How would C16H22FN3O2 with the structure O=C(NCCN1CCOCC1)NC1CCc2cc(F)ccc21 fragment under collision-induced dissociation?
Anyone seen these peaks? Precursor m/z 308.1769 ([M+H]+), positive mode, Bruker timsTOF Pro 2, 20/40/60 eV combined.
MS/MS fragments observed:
mass 135.061 | h 100 | assignment C9H8F+
mass 308.178 | h 79 | assignment C16H23FN3O2+
mass 87.057 | h 44 | assignment C3H7N2O+
mass 157.098 | h 36 | assignment C7H13N2O2+
mass 131.119 | h 35 | assignment C6H15N2O+
mass 114.092 | h 35 | assignment C6H12NO+
mass 115.055 | h 24
mass 174.125 | h 14 | assignment C7H16N3O2+
mass 133.045 | h 13 | assignment C9H6F+
mass 109.046 | h 11 | assignment C7H6F+
